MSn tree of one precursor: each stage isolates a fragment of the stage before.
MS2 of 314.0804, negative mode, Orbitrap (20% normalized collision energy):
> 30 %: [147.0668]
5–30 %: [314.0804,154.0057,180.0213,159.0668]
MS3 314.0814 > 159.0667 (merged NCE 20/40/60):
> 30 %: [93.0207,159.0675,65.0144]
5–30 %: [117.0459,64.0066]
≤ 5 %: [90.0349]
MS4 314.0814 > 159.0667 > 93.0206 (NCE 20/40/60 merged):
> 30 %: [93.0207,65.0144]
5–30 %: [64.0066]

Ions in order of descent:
C15H13ClN5O- -(C7H6ClNO)-> C8H7N4-
1. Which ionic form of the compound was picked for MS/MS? [M-H]-
2. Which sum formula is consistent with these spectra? C15H14ClN5O
3. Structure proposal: O=C(NCCCc1cnc2ncnn2c1)c1cccc(Cl)c1
